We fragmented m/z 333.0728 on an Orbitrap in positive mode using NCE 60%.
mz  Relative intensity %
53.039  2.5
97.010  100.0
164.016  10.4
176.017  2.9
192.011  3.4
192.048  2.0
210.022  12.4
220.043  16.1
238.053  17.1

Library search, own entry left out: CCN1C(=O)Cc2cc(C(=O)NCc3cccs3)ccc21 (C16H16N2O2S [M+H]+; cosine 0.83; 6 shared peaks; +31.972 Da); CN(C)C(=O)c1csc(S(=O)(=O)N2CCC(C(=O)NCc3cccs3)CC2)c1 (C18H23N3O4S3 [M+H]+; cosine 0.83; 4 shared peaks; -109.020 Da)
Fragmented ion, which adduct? [M+H]+
Formula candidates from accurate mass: C12H13FN2O8 (-0.2 ppm), C16H16N2O2S2 (+0.6 ppm), C12H19ClF2O4S (-1.6 ppm), C11H17ClN6S2 (+3.2 ppm); 50 CHNOPSFCl formulas within 5 ppm
Neutral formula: C16H16N2O2S2
Fragment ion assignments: 220.043 C11H10NO2S+, 192.011 C9H6NO2S+, 164.016 C8H6NOS+, 97.010 C5H5S+
Double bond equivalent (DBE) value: 10
Canonical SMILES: CCn1ccc2sc(C)c(C(=O)NCc3cccs3)c2c1=O
Name: 5-ETHYL-2-METHYL-4-OXO-N-[(THIOPHEN-2-YL)METHYL]-4H,5H-THIENO[3,2-C]PYRIDINE-3-CARBOXAMIDE
